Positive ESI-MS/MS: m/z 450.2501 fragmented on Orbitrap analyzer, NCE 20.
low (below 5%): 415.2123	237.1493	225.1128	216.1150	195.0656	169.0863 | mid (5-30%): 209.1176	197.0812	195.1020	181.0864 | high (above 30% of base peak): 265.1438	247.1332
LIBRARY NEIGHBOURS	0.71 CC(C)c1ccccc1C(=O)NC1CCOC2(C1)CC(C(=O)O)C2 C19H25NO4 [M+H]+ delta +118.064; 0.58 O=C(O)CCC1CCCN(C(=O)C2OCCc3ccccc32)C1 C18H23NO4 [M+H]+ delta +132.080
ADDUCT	[M+NH4]+
NEUTRAL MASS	432.2148
FORMULA	C24H32O7
FRAGMENTS	265.1438 C15H21O4+, 247.1332 C15H19O3+, 181.0864 C10H13O3+
CLASS	Furanoid lignans / Tetrahydrofuran lignans
SMILES	COc1cc(C2OC(c3cc(OC)c(OC)c(OC)c3)C(C)C2C)cc(OC)c1OC
NAME	(2R,3R,4R,5R)-3,4-dimethyl-2,5-bis(3,4,5-trimethoxyphenyl)oxolane
REPORTED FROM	Virola surinamensis, Piper solmsianum, Beilschmiedia tsangii, Licaria aurea
